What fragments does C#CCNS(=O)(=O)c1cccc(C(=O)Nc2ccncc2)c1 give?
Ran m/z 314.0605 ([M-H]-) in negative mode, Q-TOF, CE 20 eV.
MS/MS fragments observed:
```text
288.045, 100.0 (C13H10N3O3S-)
197.073, 32.4 (C12H9N2O-)
224.083, 21.3
314.061, 21.2 (C15H12N3O3S-)
261.035, 20.2 (C12H9N2O3S-)
222.068, 18.6
93.046, 18.2 (C5H5N2-)
196.064, 11.9 (C12H8N2O-)
286.030, 10.2
```
